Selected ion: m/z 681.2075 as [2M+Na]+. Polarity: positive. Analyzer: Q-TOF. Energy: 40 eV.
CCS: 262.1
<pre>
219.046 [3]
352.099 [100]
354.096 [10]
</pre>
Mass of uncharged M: 329.1086
Neutral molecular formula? C18H19NO3S
Q: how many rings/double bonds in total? 10
Q: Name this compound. 4-(5,6,7,8-tetrahydronaphthalene-2-sulfonyl)-3,4-dihydro-2H-1,4-benzoxazine
Deduced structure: O=S(=O)(c1ccc2c(c1)CCCC2)N1CCOc2ccccc21
